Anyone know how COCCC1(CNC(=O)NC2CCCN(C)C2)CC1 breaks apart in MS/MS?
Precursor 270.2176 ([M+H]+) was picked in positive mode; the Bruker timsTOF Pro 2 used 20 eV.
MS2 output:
short, below 5%:
81.0703, 113.0962
medium, 5-30%:
98.0968, 130.1231
tall, above 30% of base peak:
115.1235, 141.1027, 270.2183
